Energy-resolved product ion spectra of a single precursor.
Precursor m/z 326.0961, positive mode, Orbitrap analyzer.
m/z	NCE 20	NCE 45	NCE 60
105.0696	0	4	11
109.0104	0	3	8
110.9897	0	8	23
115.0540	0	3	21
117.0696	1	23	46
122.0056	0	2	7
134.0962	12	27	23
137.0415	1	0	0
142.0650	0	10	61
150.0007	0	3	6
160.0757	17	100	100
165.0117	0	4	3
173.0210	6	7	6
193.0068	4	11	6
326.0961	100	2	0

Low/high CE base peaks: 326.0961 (C17H16N3O2S+) / 160.0757 (C10H10NO+).
Precursor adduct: [M+H]+. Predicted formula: C17H15N3O2S. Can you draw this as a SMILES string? O=C(Cc1nnc(-c2ccsc2)o1)N1CCc2ccccc2C1. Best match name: 1-(1,2,3,4-TETRAHYDROISOQUINOLIN-2-YL)-2-[5-(THIOPHEN-3-YL)-1,3,4-OXADIAZOL-2-YL]ETHAN-1-ONE.
